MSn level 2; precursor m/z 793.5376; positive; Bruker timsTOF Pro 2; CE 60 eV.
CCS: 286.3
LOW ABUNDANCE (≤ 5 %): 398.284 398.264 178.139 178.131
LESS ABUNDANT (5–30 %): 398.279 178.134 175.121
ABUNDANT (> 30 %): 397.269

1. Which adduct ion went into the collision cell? [2M+H]+
2. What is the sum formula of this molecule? C22H32N6O
3. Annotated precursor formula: C44H65N12O2+
4. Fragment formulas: 397.269 C22H33N6O+; 178.134 C10H16N3+
5. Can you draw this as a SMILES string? O=C(NC1CCCN(c2cc(C)nn2C)C1)c1ccnc(N2CCCC(C)C2)c1
